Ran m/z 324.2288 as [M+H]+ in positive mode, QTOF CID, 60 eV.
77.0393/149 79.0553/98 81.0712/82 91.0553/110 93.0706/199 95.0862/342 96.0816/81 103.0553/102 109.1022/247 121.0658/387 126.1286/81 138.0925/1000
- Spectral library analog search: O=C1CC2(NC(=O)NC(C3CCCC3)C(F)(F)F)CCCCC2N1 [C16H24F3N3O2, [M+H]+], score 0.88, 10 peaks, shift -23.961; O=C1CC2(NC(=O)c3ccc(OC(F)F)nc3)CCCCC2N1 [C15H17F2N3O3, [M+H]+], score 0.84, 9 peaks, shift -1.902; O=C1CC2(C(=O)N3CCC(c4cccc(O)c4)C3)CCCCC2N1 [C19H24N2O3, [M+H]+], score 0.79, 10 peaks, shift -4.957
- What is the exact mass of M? 323.2209
- Provide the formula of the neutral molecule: C17H29N3O3
- Predicted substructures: lactam; urea
- Which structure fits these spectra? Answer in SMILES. CC1(C)CC(NC(=O)NC23CCCCC2NC(=O)C3)C(C)(C)O1
